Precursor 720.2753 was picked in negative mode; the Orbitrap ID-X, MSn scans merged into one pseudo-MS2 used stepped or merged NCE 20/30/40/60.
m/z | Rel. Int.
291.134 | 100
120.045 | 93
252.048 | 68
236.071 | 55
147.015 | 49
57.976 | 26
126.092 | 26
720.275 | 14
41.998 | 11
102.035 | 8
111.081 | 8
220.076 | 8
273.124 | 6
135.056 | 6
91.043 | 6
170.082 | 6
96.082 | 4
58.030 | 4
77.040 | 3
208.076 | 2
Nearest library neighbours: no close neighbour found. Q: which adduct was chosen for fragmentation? [M-H]-. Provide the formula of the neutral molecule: C41H43N3O7S. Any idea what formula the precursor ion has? C41H42N3O7S-. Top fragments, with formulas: 291.134 C15H19N2O4-, 252.048 C15H10NOS-, 147.015 C8H5NS-, 126.092 C7H12NO-, 120.045 C7H6NO-. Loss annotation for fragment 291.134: C26H23NO3S. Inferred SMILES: c1cccc(-c2nc(SCC3CC(c4ccc(CO)cc4)OC(c4ccc(NC(=O)CCCCCCC(=O)NO)cc4)O3)oc2-c2ccccc2)c1. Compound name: Tubacin.
